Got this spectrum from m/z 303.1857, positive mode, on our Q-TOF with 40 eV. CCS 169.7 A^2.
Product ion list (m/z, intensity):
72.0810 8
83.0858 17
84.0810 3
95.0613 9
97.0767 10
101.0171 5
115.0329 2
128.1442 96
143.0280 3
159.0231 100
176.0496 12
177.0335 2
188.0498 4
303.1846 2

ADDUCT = [M+H]+
NEUTRAL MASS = 302.1776
FORMULA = C13H26N4O2S
RDBE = 3
NAME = N-[1-(dimethylamino)-4-methylpentan-2-yl]-1,2-dimethyl-1H-imidazole-4-sulfonamide
SMILES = Cc1nc(S(=O)(=O)NC(CC(C)C)CN(C)C)cn1C
